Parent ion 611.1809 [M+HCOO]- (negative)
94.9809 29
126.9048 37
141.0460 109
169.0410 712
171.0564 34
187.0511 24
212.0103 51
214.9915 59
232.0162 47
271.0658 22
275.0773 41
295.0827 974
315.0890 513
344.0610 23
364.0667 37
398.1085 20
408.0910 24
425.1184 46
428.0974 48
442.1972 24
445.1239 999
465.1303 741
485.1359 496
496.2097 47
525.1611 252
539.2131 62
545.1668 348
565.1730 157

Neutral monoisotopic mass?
566.1824
Which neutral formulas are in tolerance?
C27H25F3N8OS (+0.5 ppm), C30H40Cl2O2S2 (-3.5 ppm), C21H33ClF5N4O4P (-3.7 ppm); 331 CHNOPSFCl formulas within 5 ppm
Which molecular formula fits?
C27H25F3N8OS
Which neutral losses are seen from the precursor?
CH2O2 (formic acid from the adduct) to 565.1730
What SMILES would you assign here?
N#Cc1cc2cc(CN3CCC(Nc4ncnc5sc(CC(F)(F)F)cc45)CC3)c(O)cc2n1Cc1cn[nH]c1
Instrument:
Orbitrap ID-X
Which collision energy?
NCE 20/30/60 merged
